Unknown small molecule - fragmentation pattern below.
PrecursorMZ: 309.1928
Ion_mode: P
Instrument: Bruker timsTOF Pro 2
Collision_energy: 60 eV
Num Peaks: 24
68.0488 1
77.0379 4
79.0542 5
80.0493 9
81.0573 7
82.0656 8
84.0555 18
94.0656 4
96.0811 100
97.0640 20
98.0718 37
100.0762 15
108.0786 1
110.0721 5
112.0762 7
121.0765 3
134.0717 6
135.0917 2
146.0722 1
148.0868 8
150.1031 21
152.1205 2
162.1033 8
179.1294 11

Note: [M+H]+ assumed; M = 309.1928 - 1.0073 = 308.1855 Da.
Taking C15H24N4O3 from the 14 candidates at 10 ppm (+2.2 ppm error, RDBE 6).
Given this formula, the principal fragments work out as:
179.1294 C9H15N4+, loss of C6H10O3
162.1033 C9H12N3+, loss of C6H13NO3
150.1031 C8H12N3+, loss of C7H13NO3
100.0762 C5H10NO+, loss of C10H15N3O2
98.0718 C4H8N3+, loss of C11H17NO3
97.0640 C6H9O+, loss of C9H16N4O2
96.0811 C6H10N+, loss of C9H15N3O3
84.0555 C3H6N3+, loss of C12H19NO3
80.0493 C5H6N+, loss of C10H19N3O3
We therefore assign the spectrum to Cn1cnnc1CC1(O)CCCN(C(=O)COCC2CC2)C1, a compound of formula C15H24N4O3.
Configuration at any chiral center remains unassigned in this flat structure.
